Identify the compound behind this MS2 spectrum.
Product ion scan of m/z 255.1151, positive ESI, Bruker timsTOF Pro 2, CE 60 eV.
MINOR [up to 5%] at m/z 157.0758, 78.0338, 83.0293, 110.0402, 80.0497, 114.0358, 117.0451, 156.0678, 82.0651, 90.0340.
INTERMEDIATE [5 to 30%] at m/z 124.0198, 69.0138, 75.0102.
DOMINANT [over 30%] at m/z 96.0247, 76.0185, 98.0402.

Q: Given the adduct [M+H]+, what is the neutral mass? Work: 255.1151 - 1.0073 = 254.1078 Da.
Filtering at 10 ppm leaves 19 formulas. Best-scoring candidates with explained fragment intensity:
C12H18N2O2S -4.2 ppm, 66%
C12H15FN2O3 +4.5 ppm, 98%
C10H12F2N6 -5.2 ppm, 88%
C12H15FN2O3 was retained as the molecular formula: +4.5 ppm, RDBE 6, best fragment agreement.
Interpreting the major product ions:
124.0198 C6H3FNO+, loss of C6H13NO2
98.0402 C5H5FN+, loss of C7H11NO3
96.0247 C5H3FN+, loss of C7H13NO3
76.0185 C5H2N+, loss of C7H14FNO3
75.0102 C5HN+, loss of C7H15FNO3
What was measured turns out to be COC1CC(CO)N(C(=O)c2ccncc2F)C1, i.e. C12H15FN2O3.
